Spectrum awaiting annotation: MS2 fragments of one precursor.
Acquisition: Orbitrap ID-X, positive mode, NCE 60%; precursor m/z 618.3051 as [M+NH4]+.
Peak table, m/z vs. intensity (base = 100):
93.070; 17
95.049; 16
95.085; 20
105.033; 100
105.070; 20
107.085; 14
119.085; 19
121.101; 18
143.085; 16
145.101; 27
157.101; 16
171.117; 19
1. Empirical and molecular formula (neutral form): C36H40O8
2. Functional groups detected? ester; ketone; benzene ring
3. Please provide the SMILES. CC(=O)OC12CC(C)C(OC(=O)c3ccccc3)C1C=C(C)C(OC(=O)c1ccccc1)CC(=O)C(C)(C)C=CC(C)C2=O
